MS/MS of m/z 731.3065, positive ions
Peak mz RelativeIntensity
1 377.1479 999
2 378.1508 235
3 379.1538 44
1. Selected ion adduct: [2M+Na]+
2. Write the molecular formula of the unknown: C20H22N2O4
3. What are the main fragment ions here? 377.1479 C20H22N2NaO4+
4. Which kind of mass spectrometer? Bruker timsTOF Pro 2
5. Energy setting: 40 eV
6. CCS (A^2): 266.4
